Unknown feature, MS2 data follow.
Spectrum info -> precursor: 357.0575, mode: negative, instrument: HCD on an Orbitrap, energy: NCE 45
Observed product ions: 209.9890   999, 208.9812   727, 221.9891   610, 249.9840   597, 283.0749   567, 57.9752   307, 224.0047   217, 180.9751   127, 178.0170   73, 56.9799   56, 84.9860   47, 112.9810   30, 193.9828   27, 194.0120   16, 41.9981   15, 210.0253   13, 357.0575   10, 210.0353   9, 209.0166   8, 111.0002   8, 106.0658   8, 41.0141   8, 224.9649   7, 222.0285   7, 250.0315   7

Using [M-H]-, the arithmetic 357.0575 + 1.0073 gives 358.0648 Da for M.
Of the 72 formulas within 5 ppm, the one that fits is C17H15ClN4OS (-2.0 ppm, RDBE 12).
Product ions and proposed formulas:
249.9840 C10H5ClN3OS-, loss of C7H9N
224.0047 C9H7ClN3S-, loss of C8H7NO
221.9891 C9H5ClN3S-, loss of C8H9NO
209.9890 C8H5ClN3S-, loss of C9H9NO
57.9752 CNS-, loss of C16H14ClN3O
In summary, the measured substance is Cc1ccccc1NC(=O)CSc1n[nH]c(-c2ccc(Cl)cc2)n1, of composition C17H15ClN4OS.
